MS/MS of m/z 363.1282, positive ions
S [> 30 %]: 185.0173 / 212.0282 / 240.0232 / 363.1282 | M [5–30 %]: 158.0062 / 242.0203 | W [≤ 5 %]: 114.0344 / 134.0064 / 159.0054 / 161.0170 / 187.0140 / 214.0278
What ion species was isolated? [M+H]+
Formulas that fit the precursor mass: C11H18F4N4O5 (-1.1 ppm), C20H18N4OS (+2.2 ppm), C19H23ClN2OS (-2.9 ppm); 106 CHNOPSFCl formulas within 10 ppm
So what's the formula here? C20H18N4OS
What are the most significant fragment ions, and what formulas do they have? 240.0232 C12H6N3OS+, 212.0282 C11H6N3S+
Annotated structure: O=C(c1nccnc1-c1nc2ccccc2s1)N1CC2CC=CCC2C1
MS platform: Bruker timsTOF Pro 2
Which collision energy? 20/40/60 eV combined
Collision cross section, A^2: 185.1
